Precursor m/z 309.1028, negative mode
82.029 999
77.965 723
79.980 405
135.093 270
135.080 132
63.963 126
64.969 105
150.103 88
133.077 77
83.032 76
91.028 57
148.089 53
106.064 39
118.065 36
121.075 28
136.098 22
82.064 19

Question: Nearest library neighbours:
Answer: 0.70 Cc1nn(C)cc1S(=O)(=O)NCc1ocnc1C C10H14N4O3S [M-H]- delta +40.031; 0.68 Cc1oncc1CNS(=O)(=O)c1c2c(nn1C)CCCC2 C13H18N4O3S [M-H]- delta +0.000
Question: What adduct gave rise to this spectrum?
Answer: [M-H]-
Question: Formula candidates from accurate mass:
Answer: C13H18N4O3S (+0.4 ppm), C11H20F2N4S2 (+1.1 ppm), C11H23N2O4PS (-5.0 ppm), C18H15FN2O2 (-5.4 ppm); 45 CHNOPSFCl formulas within 10 ppm
Question: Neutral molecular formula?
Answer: C13H18N4O3S
Question: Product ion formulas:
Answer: 82.029 C4H4NO-, 79.980 H2NO2S-, 77.965 NO2S-
Question: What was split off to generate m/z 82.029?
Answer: C9H13N3O2S
Question: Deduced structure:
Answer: Cc1ncoc1CNS(=O)(=O)c1c2c(nn1C)CCCC2
Question: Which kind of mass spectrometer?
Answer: Bruker timsTOF Pro 2
Question: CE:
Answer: 60 eV
Question: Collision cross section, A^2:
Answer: 180.2
